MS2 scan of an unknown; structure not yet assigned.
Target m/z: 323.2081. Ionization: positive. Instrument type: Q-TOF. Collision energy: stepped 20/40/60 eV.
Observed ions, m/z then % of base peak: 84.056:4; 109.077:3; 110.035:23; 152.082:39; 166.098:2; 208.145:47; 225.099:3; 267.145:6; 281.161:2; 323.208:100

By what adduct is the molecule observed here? [M+H]+. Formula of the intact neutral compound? C16H26N4O3. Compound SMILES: CC(C)Cn1ncc(NC(=O)NC2CC(C(=O)O)C2)c1C(C)C.
